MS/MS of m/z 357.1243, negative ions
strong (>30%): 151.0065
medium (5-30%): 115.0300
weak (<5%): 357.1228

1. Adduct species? [M-H]-
2. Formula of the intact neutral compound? C17H19ClN6O
3. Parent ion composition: C17H18ClN6O-
4. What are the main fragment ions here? 151.0065 C7H4ClN2-, 115.0300 C7H3N2-
5. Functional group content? amide; benzene ring; piperidine; pyrazole; aryl chloride
6. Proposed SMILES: Cn1nccc1N1CCCC(NC(=O)c2n[nH]c3ccc(Cl)cc23)C1
7. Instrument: Bruker timsTOF Pro 2
8. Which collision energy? 40 eV
9. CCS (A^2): 201.1
